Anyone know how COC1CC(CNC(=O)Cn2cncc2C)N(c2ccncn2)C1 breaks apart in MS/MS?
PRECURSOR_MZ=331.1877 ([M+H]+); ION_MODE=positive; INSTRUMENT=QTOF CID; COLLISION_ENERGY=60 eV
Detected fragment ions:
79.0295|8 C4H3N2+
80.0495|8 C5H6N+
82.0652|16 C5H8N+
83.0605|27 C4H7N2+
95.0608|71 C5H7N2+
96.0562|9 C4H6N3+
108.0565|18 C5H6N3+
119.0612|10 C7H7N2+
120.0561|100 C6H6N3+
123.0559|45 C6H7N2O+
132.0558|13 C7H6N3+
134.0712|13 C7H8N3+
137.0595|9 C8H9O2+
146.0713|13 C8H8N3+
160.0874|54 C9H10N3+
192.1137|41 C10H14N3O+
Collision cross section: 178.1
